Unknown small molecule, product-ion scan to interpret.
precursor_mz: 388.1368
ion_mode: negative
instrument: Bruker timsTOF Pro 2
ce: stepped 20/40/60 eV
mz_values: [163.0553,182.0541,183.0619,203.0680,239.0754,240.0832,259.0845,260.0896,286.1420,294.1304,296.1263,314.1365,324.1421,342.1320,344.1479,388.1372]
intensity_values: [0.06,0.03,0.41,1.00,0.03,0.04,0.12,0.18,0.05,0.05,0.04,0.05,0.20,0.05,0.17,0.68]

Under [M-H]-, neutral M equals 388.1368 + 1.0073 = 389.1441 Da.
Entry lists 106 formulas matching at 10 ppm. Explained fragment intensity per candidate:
C21H21F2NO4 +0.5 ppm, 100%
C16H27N3O4S2 -0.6 ppm, 98%
C15H23N3O9 +1.7 ppm, 98%
C16H19N7O5 -1.8 ppm, 100%
C10H28N7O3PS2 +2.1 ppm, 100%
While C21H21F2NO4 and C16H19N7O5 explain an equal share of the peaks, the assignment goes to C21H21F2NO4 (+0.5 ppm, RDBE 11).
Reading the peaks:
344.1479 C20H20F2NO2-, loss of carbon dioxide (CO2)
314.1365 C19H18F2NO-, loss of C2H2O3
260.0896 C15H12F2NO-, loss of C6H8O3
259.0845 C14H13NO4-, loss of C7H7F2
203.0680 C13H9F2-, loss of C8H11NO4
183.0619 C13H8F-, loss of C8H12FNO4
163.0553 C13H7-, loss of C8H13F2NO4
Which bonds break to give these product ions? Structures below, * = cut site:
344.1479 *CN(C(=O)c1ccc(-c2ccc(F)cc2C)c(F)c1)C1CCOCC1
260.0896 *CN(*)C(=O)c1ccc(-c2ccc(F)cc2C)c(F)c1
259.0845 *c1ccc(C(=O)N(CC(=O)O)C2CCOCC2)cc1*
203.0680 *c1ccc(-c2ccc(F)cc2C)c(F)c1
Name: 2-(1-{2,4'-difluoro-2'-methyl-[1,1'-biphenyl]-4-yl}-N-(oxan-4-yl)formamido)acetic acid; Formula: C21H21F2NO4; SMILES: Cc1cc(F)ccc1-c1ccc(C(=O)N(CC(=O)O)C2CCOCC2)cc1F
